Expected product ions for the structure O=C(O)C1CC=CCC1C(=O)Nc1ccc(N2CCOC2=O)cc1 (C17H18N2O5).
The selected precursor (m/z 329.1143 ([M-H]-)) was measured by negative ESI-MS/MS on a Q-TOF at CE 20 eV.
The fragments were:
tall (>30%) | 151.040; 177.067; 285.125; 329.116
medium (5-30%) | 107.051; 311.104
short (<5%) | 133.029
CCS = 184.9
